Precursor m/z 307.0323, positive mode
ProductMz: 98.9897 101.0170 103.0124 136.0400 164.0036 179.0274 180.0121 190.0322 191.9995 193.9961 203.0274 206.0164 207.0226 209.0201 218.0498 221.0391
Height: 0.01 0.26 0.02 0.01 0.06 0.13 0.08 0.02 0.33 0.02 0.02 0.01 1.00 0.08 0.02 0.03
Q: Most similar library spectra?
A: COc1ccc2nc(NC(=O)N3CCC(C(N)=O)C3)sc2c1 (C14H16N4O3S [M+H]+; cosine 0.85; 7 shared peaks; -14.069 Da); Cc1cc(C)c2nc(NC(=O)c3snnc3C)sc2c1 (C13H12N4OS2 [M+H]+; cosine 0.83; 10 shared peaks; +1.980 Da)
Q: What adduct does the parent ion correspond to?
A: [M+H]+
Q: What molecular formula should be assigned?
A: C12H10N4O2S2
Q: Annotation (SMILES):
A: COc1ccc2nc(NC(=O)c3snnc3C)sc2c1
Q: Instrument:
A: Bruker timsTOF Pro 2
Q: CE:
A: 40 eV
Q: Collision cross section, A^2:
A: 168.2
